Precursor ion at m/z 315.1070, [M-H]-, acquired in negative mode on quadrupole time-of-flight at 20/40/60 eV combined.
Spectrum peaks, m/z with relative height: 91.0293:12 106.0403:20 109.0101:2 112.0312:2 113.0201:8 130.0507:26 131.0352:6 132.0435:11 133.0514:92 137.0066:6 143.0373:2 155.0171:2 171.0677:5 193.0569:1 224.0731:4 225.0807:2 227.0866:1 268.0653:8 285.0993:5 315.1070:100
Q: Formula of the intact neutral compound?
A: C16H14F2N4O
Q: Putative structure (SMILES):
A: Fc1ccc(C2OCCC2Nc2ncnc3[nH]ccc23)cc1F
Q: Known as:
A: N-[2-(3,4-difluorophenyl)oxolan-3-yl]-7H-pyrrolo[2,3-d]pyrimidin-4-amine
